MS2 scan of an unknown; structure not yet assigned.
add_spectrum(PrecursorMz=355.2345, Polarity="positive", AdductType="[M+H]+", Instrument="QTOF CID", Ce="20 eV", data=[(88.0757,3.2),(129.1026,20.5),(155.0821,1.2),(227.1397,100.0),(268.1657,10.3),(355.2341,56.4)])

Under [M+H]+, neutral M equals 355.2345 - 1.0073 = 354.2272 Da.
formula_candidates=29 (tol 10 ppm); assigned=C17H30N4O4; error=+1.5 ppm; rdbe=5
Annotated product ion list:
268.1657 C13H22N3O3+, loss of morpholine (C4H9NO)
227.1397 C11H19N2O3+, loss of C6H12N2O
129.1026 C6H13N2O+, loss of C11H18N2O3
88.0757 C4H10NO+, loss of C13H21N3O3
Name: 3-(1-methyl-2-oxopiperidin-3-yl)-1-{[4-(morpholin-4-yl)oxan-4-yl]methyl}urea; Formula: C17H30N4O4; SMILES: CN1CCCC(NC(=O)NCC2(N3CCOCC3)CCOCC2)C1=O
